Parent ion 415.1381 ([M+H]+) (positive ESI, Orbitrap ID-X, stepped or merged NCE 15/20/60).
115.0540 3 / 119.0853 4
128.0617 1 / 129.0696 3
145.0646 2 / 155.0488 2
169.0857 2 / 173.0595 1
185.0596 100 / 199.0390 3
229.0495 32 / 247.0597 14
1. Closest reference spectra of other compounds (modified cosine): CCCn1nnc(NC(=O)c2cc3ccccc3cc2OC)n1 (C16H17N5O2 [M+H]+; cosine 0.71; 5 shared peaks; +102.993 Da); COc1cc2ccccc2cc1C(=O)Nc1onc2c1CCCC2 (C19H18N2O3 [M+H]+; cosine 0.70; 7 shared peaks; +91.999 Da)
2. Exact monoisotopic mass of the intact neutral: 414.1315
3. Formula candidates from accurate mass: C11H26F3N4O5PS (-1.3 ppm), C22H22O8 (-1.6 ppm), C12H24Cl2F4N6O (-4.0 ppm); 102 CHNOPSFCl formulas within 5 ppm
4. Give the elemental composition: C22H22O8
5. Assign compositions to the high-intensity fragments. 247.0597 C13H11O5+; 229.0495 C13H9O4+; 199.0390 C12H7O3+; 185.0596 C12H9O2+
6. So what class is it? Lignans, neolignans and related compounds > Lignan lactones > Podophyllotoxins
7. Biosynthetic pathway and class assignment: Shikimates and Phenylpropanoids > Lignans
8. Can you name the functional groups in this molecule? lactone; alcohol; methoxy; benzene ring
9. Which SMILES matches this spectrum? COc1cc(C2c3cc4c(cc3C(O)C3COC(=O)C23)OCO4)cc(OC)c1OC
10. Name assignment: (-)-epipodophyllotoxin
11. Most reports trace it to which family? Berberidaceae
